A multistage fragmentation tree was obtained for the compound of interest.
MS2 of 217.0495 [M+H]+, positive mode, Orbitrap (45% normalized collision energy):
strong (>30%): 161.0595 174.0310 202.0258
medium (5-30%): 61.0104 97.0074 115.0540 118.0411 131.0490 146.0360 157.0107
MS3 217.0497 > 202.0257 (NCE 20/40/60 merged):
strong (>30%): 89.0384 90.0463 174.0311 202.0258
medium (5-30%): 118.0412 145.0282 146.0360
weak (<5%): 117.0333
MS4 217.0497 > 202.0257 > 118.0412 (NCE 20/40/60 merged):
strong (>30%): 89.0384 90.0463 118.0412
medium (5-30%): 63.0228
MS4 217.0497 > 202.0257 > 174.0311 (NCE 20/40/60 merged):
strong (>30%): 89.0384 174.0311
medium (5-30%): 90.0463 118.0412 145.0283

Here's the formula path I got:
C12H9O4+ -(CH3)-> C11H6O4+ -(CO)-> C10H6O3+
Q: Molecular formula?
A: C12H8O4
Q: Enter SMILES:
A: COc1c2occc2cc2ccc(=O)oc12
Q: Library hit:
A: methoxsalen
Q: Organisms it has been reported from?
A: Ruta graveolens, Pastinaca sativa, Apium graveolens, Ammi majus and others
